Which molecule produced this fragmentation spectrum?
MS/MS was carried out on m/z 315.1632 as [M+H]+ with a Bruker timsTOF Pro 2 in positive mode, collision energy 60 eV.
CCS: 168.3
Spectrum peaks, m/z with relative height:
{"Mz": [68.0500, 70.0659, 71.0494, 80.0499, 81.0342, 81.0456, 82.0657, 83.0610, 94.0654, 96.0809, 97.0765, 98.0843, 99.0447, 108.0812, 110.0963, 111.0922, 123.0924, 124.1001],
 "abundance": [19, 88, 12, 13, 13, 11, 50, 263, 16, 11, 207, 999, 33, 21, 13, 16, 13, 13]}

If [M+H]+ is correct, the neutral compound is 315.1632 - 1.0073 = 314.1559 Da.
Of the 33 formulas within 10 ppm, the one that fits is C14H20F2N4O2 (+1.6 ppm, RDBE 6).
Working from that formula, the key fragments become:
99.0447 C5H7O2+, loss of C9H14F2N4
98.0843 C5H10N2+, loss of C9H11F2N2O2
97.0765 C5H9N2+, loss of C9H12F2N2O2
83.0610 C4H7N2+, loss of C10H14F2N2O2
82.0657 C5H8N+, loss of C9H13F2N3O2
70.0659 C4H8N+, loss of C10H13F2N3O2
Rough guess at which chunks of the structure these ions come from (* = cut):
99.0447 *C(C(=O)O)C1CC1
98.0843 *CN1CCN(*)CC1
97.0765 *CN1CCN(*)CC1
83.0610 *N1CCN(*)CC1
Conclusion: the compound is O=C(O)C(C1CC1)N1CCN(Cc2nccn2C(F)F)CC1, formula C14H20F2N4O2.
